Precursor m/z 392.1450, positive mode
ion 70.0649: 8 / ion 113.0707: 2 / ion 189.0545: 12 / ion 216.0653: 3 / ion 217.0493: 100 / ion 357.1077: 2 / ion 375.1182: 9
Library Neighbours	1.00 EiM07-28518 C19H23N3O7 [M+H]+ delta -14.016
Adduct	[M+H]+
Candidate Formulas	C18H21N3O7 (-0.6 ppm), C11H27ClN5O6P (-2.6 ppm), C14H28F2NO5PS (-4.3 ppm), C21H20F3NO3 (-4.6 ppm), C15H26F4NO2PS (+4.9 ppm); 62 CHNOPSFCl formulas within 5 ppm
Formula	C18H21N3O7
Fragments	375.1182 C18H19N2O7+; 217.0493 C12H9O4+; 189.0545 C11H9O3+
Class	Amino acids, peptides, and analogues
Smiles	Cc1c(CC(=O)NC(CCCNC(N)=O)C(=O)O)c(=O)oc2cc(O)ccc12
Name	EiM07-20341
Instrument	Orbitrap ID-X
Collision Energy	NCE 20%
